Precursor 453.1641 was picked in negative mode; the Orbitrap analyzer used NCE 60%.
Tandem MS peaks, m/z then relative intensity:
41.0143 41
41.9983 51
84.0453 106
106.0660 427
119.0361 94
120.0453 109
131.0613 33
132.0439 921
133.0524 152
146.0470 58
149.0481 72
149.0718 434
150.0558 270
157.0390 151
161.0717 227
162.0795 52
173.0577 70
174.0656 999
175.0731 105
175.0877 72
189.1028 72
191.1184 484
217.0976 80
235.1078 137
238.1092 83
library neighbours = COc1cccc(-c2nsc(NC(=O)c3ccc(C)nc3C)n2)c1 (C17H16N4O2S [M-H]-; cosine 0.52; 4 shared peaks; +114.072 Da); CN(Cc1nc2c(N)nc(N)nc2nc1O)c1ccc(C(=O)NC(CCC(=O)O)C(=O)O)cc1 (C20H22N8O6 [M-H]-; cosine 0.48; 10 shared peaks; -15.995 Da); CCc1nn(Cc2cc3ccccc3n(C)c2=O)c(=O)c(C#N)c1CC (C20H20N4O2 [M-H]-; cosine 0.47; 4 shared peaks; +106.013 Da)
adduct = [M-H]-
candidate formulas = C20H22N8O5 (+0.1 ppm), C12H30Cl2F2N10S (-1.5 ppm), C16H29F2N6O3PS (-3.0 ppm), C27H31ClO2S (-4.3 ppm); 126 CHNOPSFCl formulas within 5 ppm
formula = C20H22N8O5
name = methotrexate
smiles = CN(Cc1cnc2nc(N)nc(N)c2n1)c1ccc(C(=O)NC(CCC(=O)O)C(=O)O)cc1
